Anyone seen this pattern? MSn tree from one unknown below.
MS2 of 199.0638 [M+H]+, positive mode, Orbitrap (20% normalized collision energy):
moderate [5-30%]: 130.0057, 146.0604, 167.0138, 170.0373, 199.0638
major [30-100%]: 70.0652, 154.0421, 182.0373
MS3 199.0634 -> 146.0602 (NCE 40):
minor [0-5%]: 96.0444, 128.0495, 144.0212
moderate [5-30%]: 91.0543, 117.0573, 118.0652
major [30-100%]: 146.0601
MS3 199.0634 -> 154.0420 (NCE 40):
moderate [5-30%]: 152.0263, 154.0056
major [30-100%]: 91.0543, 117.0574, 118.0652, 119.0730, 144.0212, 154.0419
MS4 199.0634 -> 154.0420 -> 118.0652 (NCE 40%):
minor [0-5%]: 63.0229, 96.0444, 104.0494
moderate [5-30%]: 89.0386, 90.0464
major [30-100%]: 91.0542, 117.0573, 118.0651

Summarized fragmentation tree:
C9H12ClN2O+ -(ClH4N)-> C9H8NO+
C9H12ClN2O+ -(CH3NO)-> C8H9ClN+ -(ClH)-> C8H8N+
- Molecular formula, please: C9H11ClN2O
- Record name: Tebanicline
- Structure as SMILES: Clc1ccc(OCC2CCN2)cn1
